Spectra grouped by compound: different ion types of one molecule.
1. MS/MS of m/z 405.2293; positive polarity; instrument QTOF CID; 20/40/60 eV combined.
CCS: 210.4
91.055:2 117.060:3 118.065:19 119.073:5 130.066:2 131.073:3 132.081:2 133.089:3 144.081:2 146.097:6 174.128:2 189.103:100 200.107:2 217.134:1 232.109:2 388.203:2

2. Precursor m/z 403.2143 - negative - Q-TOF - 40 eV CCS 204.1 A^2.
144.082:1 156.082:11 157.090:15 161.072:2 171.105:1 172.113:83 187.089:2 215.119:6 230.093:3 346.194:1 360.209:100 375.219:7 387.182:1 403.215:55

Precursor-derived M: 404.2220 from 405.2293 as [M+H]+, 404.2216 from 403.2143 as [M-H]-.
Candidate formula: C24H28N4O2
Assign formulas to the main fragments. from the [M-H]- precursor, 375.219 C23H27N4O-; 360.209 C23H26N3O-; 172.113 C12H14N-; 157.090 C11H11N-; 156.082 C11H10N-
Structure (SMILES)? CC(NC(=O)c1cc2cc(C(C)(C)C)ccc2[nH]1)c1cccc(N2CCNC2=O)c1
